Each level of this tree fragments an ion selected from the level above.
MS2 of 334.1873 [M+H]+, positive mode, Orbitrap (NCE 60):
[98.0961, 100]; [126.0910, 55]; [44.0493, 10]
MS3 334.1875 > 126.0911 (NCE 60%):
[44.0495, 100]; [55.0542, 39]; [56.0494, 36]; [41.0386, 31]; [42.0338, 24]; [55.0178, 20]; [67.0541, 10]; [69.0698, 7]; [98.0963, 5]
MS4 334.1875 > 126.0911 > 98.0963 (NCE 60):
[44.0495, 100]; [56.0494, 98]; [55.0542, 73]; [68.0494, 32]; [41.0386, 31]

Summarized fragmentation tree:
C16H24N5O3+ -(C9H12N4O2)-> C7H12NO+ -(CO)-> C6H12N+
Provide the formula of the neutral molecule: C16H23N5O3
Elucidated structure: O=C(CN1CCCCCC1=O)NC1CCN(c2ncc[nH]c2=O)C1
